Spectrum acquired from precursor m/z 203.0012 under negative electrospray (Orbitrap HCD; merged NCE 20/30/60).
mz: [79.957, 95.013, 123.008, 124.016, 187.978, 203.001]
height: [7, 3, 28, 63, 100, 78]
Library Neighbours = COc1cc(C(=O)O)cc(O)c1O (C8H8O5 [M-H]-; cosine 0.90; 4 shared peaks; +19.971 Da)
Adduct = [M-H]-
Formula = C7H8O5S
Fragments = 187.978 C6H4O5S-, 79.957 O3S-
Neutral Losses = CH3 (a methyl radical) to 187.978
Smiles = COc1cc(S(=O)(=O)O)ccc1O
Name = 4-hydroxy-3-methoxybenzenesulfonic acid
